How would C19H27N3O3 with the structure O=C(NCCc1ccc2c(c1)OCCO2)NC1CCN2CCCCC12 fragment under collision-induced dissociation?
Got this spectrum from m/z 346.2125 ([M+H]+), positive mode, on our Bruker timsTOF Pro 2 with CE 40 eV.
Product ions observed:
{"mz_array": [96.0814, 124.1131, 139.0875, 141.1395, 163.0763, 167.1187],
 "intensity_array": [9, 100, 6, 81, 5, 18]}
CCS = 179.4
